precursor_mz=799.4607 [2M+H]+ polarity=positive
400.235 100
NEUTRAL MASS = 399.2270
FORMULA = C21H29N5O3
FRAGMENTS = 400.235 C21H30N5O3+
INSTRUMENT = Bruker timsTOF Pro 2
COLLISION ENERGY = 20 eV
CCS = 278.2
